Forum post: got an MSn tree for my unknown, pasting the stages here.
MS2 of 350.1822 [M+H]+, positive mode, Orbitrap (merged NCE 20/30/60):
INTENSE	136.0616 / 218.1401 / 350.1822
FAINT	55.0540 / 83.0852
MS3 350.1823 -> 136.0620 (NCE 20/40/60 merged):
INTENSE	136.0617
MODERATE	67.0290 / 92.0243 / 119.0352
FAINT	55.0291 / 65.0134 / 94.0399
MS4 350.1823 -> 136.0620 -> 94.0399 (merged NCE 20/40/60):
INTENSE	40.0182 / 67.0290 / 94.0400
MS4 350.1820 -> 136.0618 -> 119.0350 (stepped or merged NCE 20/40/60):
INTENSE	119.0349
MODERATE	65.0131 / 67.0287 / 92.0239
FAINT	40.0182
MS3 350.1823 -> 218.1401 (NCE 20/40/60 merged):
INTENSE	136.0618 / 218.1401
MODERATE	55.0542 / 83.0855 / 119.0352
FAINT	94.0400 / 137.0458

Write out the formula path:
C16H24N5O4+ -(C11H18O4)-> C5H6N5+ -(CH2N2)-> C4H4N3+
C16H24N5O4+ -(C11H18O4)-> C5H6N5+ -(H3N)-> C5H3N4+
C16H24N5O4+ -(C5H8O4)-> C11H16N5+
Which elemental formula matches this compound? C16H23N5O4
What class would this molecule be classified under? Nucleosides, nucleotides, and analogues / Purine nucleosides
Molecular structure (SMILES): OCC1OC(n2cnc3c(NC4CCCCC4)ncnc32)C(O)C1O
Exam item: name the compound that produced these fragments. N6-Cyclohexyladenosine
